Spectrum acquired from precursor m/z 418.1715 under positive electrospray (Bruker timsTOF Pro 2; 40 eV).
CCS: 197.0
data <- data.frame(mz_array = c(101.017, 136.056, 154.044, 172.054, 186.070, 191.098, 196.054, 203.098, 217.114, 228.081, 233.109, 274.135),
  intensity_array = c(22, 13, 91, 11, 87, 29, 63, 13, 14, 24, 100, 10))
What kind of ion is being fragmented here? [M+H]+. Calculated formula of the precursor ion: C20H25FN5O2S+. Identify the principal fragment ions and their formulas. 233.109 C13H14FN2O+, 186.070 C7H12N3OS+, 154.044 C6H8N3S+. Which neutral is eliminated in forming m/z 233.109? C7H11N3OS. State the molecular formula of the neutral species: C20H24FN5O2S. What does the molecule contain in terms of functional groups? methoxy, benzene ring, morpholine, pyrazole, aryl fluoride. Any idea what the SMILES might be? s1nc(CCOC)nc1N1CCOCC1c1c(C)nn(-c2ccccc2F)c1C.
